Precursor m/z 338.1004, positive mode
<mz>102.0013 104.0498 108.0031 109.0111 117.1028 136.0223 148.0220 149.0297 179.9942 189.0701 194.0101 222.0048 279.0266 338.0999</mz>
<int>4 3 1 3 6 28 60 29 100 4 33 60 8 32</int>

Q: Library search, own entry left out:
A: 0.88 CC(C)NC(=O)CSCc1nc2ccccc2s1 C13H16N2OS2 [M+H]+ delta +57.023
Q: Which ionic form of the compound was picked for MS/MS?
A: [M+H]+
Q: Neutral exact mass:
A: 337.0919
Q: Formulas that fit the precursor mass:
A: C15H16F5NS (+2.3 ppm), C15H19N3O2S2 (+3.7 ppm), C11H19ClF3NO5 (+8.1 ppm), C13H21Cl2N3O3 (-8.5 ppm); 82 CHNOPSFCl formulas within 10 ppm
Q: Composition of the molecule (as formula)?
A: C15H19N3O2S2
Q: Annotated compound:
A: 2-{[(1,3-benzothiazol-2-yl)methyl]sulfanyl}-N-{[(propan-2-yl)carbamoyl]methyl}acetamide
Q: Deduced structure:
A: N(CC(=O)NC(C)C)C(=O)CSCc1nc2ccccc2s1
Q: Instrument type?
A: Bruker timsTOF Pro 2
Q: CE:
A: 20/40/60 eV combined
